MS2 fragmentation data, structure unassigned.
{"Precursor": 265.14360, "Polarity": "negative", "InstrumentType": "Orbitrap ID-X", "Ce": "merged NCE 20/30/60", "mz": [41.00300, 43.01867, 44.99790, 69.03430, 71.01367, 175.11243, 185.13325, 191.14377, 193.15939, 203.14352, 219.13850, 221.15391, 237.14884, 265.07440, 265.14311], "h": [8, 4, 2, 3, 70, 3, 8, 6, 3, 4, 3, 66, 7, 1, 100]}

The [M-H]- assignment implies a neutral mass of 265.14360 + 1.0073 = 266.1509 Da.
6 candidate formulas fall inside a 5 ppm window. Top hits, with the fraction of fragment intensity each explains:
C10H23ClN4O2 -0.3 ppm, 51%
C9H23N4O3P +0.4 ppm, 51%
C8H19FN6O3 +2.3 ppm, 51%
C15H22O4 -3.5 ppm, 100%
C10H23ClN4O2 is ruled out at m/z 185.13325, a fragment that C15H22O4 explains as C14H17-.
Looks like C15H22O4 is the answer: fragments fit, -3.5 ppm, RDBE 5.
Annotated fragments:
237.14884 C14H21O3-, loss of carbon monoxide (CO)
221.15391 C14H21O2-, loss of carbon dioxide (CO2)
191.14377 C13H19O-, loss of C2H2O3
185.13325 C14H17-, loss of CH4O4
71.01367 C3H3O2-, loss of C12H18O2
43.01867 C2H3O-, loss of C13H18O3
41.00300 C2HO-, loss of C13H20O3
Assign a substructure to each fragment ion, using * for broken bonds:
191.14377 *C1=CCC2C(C)(C)CCCC2(C)C1(*)O
So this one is 1,9b-dihydroxy-6,6,9a-trimethyl-1,5,5a,7,8,9-hexahydrobenzo[e][2]benzofuran-3-one, C15H22O4, with SMILES CC1(C)CCCC2(C)C1CC=C1C(=O)OC(O)C12O.
Predicted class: Organoheterocyclic compounds / Naphthofurans
List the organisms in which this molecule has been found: Warburgia ugandensis
